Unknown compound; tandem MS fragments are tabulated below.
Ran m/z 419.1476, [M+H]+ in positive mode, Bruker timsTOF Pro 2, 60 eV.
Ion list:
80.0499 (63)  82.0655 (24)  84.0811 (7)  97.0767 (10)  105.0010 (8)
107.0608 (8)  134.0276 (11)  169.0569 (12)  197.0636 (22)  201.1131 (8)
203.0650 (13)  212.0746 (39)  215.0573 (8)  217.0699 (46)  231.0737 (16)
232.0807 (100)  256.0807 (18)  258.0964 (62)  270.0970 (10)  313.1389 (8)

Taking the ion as [M+H]+, the neutral mass is 419.1476 - 1.0073 = 418.1403 Da.
194 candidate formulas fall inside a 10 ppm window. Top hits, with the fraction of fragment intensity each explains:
C17H25F2N4O2PS -0.2 ppm, 100%
C11H27N6O7PS +0.9 ppm, 100%
C16H21F3N6O2S +1.1 ppm, 100%
C17H26N2O8S -1.6 ppm, 100%
C18H27FN2O4S2 +1.7 ppm, 100%
Equal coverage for C16H21F3N6O2S and C17H26N2O8S in the MS/MS; the formula we report is C16H21F3N6O2S (+1.1 ppm, RDBE 8).
Fragment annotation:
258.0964 C10H11F3N5+, loss of C6H11NO2S
232.0807 C8H9F3N5+, loss of C8H13NO2S
217.0699 C8H8F3N4+, loss of C8H14N2O2S
212.0746 C8H8F2N5+, loss of C8H14FNO2S
197.0636 C8H7F2N4+, loss of C8H15FN2O2S
82.0655 C5H8N+, loss of C11H14F3N5O2S
80.0499 C5H6N+, loss of C11H16F3N5O2S
Fragment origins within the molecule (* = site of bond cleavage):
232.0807 *Nc1nn2c(C(F)(F)F)nnc2c(C)c1C
217.0699 *c1nn2c(C(F)(F)F)nnc2c(C)c1C
82.0655 *C1CCN(*)CC1
80.0499 *C1CCN(*)CC1
Taken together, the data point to c12nnc(C(F)(F)F)n1nc(NC1CCN(S(=O)(=O)C3CC3)CC1)c(C)c2C (C16H21F3N6O2S).
